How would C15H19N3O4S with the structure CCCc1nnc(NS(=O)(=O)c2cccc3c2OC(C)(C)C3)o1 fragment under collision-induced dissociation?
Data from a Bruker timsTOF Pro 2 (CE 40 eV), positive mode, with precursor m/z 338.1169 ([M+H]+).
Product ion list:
mz,intensity,formula
91.0544,664,C7H7+
111.0557,390,C5H7N2O+
117.0700,210,C9H9+
119.0858,999,C9H11+
128.0824,621,C5H10N3O+
131.0497,178,C9H7O+
132.0573,254,
146.0730,357,
147.0812,441,C10H11O+
163.0764,145,
193.0323,322,C10H9O2S+
211.0430,133,C10H11O3S+
